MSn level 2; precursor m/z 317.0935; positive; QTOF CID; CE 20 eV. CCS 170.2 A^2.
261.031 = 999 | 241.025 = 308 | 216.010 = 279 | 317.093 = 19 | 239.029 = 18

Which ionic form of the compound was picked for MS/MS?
[M+H]+
Molecular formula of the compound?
C14H15F3N2OS
What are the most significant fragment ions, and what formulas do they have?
261.031 C10H8F3N2OS+, 241.025 C10H7F2N2OS+, 216.010 C9H5F3NS+
Structure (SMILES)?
CC(C)(C)NC(=O)CSc1ccc(C#N)c(C(F)(F)F)c1
